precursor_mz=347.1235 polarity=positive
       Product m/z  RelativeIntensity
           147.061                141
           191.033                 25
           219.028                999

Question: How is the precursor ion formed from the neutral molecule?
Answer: [M+H]+
Question: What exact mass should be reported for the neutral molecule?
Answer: 346.1151
Question: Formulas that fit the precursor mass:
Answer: C13H15ClN10 (-2.2 ppm), C10H21ClF2N6OS (+2.3 ppm), C18H19FN2O2S (+3.2 ppm), C16H23ClO6 (-6.0 ppm); 87 CHNOPSFCl formulas within 10 ppm
Question: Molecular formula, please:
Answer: C18H19FN2O2S
Question: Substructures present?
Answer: amide; benzene ring; piperidine; thiophene; aryl fluoride
Question: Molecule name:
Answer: 1-[5-(4-fluorophenyl)-4-methylthiophene-2-carbonyl]piperidine-4-carboxamide
Question: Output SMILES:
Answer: Cc1cc(C(=O)N2CCC(C(N)=O)CC2)sc1-c1ccc(F)cc1
Question: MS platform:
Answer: Bruker timsTOF Pro 2
Question: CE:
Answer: 40 eV
Question: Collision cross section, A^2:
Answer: 185.2
